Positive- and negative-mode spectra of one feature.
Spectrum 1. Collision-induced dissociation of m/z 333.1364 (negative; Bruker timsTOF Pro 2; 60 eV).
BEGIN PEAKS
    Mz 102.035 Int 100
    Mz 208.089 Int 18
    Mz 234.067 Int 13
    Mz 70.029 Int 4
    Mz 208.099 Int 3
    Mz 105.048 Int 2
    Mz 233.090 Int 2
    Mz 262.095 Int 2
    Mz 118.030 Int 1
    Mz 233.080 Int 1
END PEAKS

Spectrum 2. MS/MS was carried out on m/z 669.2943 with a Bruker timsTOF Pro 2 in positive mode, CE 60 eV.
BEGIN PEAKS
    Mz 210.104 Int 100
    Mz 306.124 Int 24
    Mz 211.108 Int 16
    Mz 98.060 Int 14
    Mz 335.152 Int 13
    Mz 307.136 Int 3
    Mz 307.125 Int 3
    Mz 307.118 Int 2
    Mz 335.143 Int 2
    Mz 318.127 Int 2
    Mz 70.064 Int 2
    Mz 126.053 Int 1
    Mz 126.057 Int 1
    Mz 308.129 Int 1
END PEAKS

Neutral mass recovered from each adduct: 334.1437 from 333.1364 as [M-H]-; 334.1435 from 669.2943 as [2M+H]+.
1. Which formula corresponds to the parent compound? C19H18N4O2
2. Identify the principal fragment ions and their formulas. from the [M-H]- precursor, 234.067 C14H8N3O-; 208.089 C13H10N3-; 102.035 C7H4N-; 70.029 C3H4NO-
3. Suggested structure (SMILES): O=C1CCC(C(=O)Nc2ccc(-n3ncc4ccccc43)cc2)CN1
